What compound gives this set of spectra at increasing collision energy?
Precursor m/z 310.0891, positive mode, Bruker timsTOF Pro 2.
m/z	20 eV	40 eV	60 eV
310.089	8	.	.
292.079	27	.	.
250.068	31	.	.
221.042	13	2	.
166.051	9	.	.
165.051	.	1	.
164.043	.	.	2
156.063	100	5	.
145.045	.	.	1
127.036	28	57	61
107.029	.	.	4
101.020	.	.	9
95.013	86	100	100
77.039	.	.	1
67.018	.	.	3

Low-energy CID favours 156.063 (C8H8F2N+), whereas high-energy CID favours 95.013 (C5H3O2+).
Q: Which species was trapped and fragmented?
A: [M+H]+
Q: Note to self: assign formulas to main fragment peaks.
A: 292.079 C15H12F2NO3+; 250.068 C13H10F2NO2+; 221.042 C12H7F2O2+; 156.063 C8H8F2N+; 127.036 C7H5F2+; 95.013 C5H3O2+
Q: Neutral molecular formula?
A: C15H13F2NO4
Q: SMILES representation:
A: O=C(O)CCN(Cc1cccc(F)c1F)C(=O)c1ccoc1
